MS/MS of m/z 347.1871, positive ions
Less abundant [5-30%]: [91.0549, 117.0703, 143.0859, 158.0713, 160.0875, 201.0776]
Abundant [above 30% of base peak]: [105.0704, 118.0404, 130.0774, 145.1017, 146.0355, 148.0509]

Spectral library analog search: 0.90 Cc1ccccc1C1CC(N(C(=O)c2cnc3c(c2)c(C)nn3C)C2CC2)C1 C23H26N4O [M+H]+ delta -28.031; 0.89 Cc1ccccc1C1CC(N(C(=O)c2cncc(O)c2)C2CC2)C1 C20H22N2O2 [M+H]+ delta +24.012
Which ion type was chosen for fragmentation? [M+H]+
Possible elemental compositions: C21H22N4O (+1.3 ppm), C15H27ClN4O3 (+7.7 ppm), C19H32Cl2O (-9.2 ppm); 44 CHNOPSFCl formulas within 10 ppm
Candidate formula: C21H22N4O
Calculated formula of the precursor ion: C21H23N4O+
Can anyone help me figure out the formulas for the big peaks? 148.0509 C7H6N3O+; 146.0355 C7H4N3O+; 145.1017 C11H13+
Characteristic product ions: 91.0549 = benzyl/tropylium
Suggested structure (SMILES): Cc1ccccc1C1CC(N(C(=O)c2cnc3[nH]ncc3c2)C2CC2)C1
Which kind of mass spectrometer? Bruker timsTOF Pro 2
CE: 40 eV
CCS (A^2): 191.4
